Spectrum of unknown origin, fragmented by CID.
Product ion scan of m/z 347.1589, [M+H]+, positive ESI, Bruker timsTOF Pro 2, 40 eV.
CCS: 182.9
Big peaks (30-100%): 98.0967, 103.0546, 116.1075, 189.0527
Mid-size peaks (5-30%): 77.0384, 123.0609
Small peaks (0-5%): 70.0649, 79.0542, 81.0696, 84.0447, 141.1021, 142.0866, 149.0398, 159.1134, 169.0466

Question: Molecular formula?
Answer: C16H21F3N2O3
Question: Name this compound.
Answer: 2,6-dimethyl-N-{1-[4-(trifluoromethoxy)phenyl]ethyl}morpholine-4-carboxamide
Question: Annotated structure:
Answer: CC1CN(C(=O)NC(C)c2ccc(OC(F)(F)F)cc2)CC(C)O1
